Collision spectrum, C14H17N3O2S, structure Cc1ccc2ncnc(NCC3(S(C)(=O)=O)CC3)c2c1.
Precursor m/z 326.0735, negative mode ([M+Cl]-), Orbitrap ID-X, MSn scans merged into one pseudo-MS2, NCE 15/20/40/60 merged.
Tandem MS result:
m/z = 63.962 78.986 119.017 210.104 290.097 326.074
relative abundance = 44 100 23 3 97 6
ion = [O2S-] [CH3O2S-] [C4H7O2S-] [C13H12N3-] [C14H16N3O2S-] -
